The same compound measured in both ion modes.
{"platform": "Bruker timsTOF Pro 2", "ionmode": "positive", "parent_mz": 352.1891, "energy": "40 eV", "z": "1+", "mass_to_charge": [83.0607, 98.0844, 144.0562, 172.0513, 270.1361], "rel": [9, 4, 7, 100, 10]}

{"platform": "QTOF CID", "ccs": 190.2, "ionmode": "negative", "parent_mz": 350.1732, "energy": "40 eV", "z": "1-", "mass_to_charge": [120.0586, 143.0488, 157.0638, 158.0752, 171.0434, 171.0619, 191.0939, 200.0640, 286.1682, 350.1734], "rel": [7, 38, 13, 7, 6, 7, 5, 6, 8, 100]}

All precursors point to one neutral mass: 351.1818 from 352.1891 as [M+H]+, 351.1805 from 350.1732 as [M-H]-.
formula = C18H21N7O
fragments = from the [M+H]+ precursor, 270.1361 C14H16N5O+; 172.0513 C9H6N3O+; 144.0562 C8H6N3+; 98.0844 C5H10N2+; 83.0607 C4H7N2+
smiles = CN1CCN(C(=O)c2ccc(-c3ncn[nH]3)cc2)CC1c1nccn1C
name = 1-methyl-2-(1-methyl-1H-imidazol-2-yl)-4-[4-(1H-1,2,4-triazol-5-yl)benzoyl]piperazine
